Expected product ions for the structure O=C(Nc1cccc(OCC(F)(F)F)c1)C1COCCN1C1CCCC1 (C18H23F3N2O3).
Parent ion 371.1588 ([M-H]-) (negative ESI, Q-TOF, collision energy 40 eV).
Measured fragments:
strong (>30%): 134.025 371.160 190.048
medium (5-30%): 170.042 351.153 107.037 176.016 341.149
weak (<5%): 303.096 273.087 130.029 150.092
